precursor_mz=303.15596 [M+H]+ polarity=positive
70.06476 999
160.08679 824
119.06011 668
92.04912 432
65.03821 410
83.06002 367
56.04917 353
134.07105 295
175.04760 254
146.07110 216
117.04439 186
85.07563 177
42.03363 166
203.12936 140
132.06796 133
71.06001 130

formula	C14H18N6O2
fragments	85.07563 C4H9N2+; 83.06002 C4H7N2+; 70.06476 C4H8N+; 56.04917 C3H6N+; 42.03363 C2H4N+
smiles	c1ccccc1-n1nnnc1N1CCN(C(=O)OCC)CC1
instrument	Orbitrap ID-X
collision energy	60% (normalized)
